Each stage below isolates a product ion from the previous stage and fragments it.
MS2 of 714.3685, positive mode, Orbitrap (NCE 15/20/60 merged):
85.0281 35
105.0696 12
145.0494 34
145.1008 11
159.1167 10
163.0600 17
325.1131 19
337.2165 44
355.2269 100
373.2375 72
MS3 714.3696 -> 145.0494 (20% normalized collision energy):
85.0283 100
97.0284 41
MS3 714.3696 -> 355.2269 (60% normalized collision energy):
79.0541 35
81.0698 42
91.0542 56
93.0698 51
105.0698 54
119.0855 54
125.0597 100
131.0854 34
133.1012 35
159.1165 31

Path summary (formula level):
C35H56NO14+ -(C29H47NO10)-> C6H9O4+
C35H56NO14+ -(C12H25NO11)-> C23H31O3+
adduct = [M+NH4]+
formula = C35H52O14
np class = Terpenoids / Steroids / Cardenolides
smiles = CC12CCC(OC3OC(CO)C(O)C(O)C3OC3OC(CO)C(O)C(O)C3O)CC1=CCC1C2CCC2(C)C(C3=CC(=O)OC3)CCC12O
name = Xysmalorin
main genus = Xysmalobium
